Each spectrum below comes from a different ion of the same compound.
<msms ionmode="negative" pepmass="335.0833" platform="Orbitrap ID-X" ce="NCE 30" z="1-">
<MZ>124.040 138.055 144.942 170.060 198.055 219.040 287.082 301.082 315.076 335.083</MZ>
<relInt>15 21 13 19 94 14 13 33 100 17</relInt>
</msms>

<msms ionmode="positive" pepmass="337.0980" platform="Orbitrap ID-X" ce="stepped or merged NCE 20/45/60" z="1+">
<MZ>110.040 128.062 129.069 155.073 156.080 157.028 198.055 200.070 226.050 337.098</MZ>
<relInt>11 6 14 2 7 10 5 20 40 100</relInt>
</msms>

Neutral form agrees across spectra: 336.0906 from 335.0833 as [M-H]-; 336.0907 from 337.0980 as [M+H]+.
- Identify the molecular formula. C19H13FN2O3
- Write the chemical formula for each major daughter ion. from the [M-H]- precursor, 315.076 C19H11N2O3-, 287.082 C18H11N2O2-, 198.055 C12H8NO2-, 170.060 C11H8NO-
- Elucidated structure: Cn1c(C(=O)Nc2ccccc2F)cc2c(=O)oc3ccccc3c21
- Compound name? N-(2-FLUOROPHENYL)-1-METHYL-4-OXO-1H,4H-CHROMENO[4,3-B]PYRROLE-2-CARBOXAMIDE
